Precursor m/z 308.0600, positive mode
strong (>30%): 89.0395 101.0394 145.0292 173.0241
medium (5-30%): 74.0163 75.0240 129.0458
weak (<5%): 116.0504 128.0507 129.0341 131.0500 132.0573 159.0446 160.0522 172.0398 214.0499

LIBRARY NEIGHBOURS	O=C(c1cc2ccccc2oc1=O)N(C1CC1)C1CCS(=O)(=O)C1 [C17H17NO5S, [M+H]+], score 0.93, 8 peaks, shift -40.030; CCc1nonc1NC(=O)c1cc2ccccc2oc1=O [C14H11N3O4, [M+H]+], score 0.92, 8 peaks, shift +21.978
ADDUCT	[M+H]+
FORMULA	C14H13NO5S
FRAGMENTS	173.0241 C10H5O3+, 145.0292 C9H5O2+, 129.0341 C9H5O+, 101.0394 C8H5+
SMILES	O=C(NC1CCS(=O)(=O)C1)c1cc2ccccc2oc1=O
NAME	N-(1,1-dioxo-1lambda6-thiolan-3-yl)-2-oxo-2H-chromene-3-carboxamide
INSTRUMENT	Bruker timsTOF Pro 2
COLLISION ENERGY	60 eV
